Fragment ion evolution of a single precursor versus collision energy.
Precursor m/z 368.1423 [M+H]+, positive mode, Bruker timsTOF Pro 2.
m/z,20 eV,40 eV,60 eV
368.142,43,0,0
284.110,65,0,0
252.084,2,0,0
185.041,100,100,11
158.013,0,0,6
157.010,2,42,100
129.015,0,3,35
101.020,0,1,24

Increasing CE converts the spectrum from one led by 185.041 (C9H7F2O2+) to one led by 157.010 (C7H3F2O2+).
What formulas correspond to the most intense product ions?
284.110 C14H16F2NO3+; 185.041 C9H7F2O2+; 157.010 C7H3F2O2+; 129.015 C6H3F2O+; 101.020 C5H3F2+
Suggest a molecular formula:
C17H19F2N3O4
Predicted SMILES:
CCOc1ccc(F)c(C(=O)N2CC(OC)CC2c2nnc(C)o2)c1F
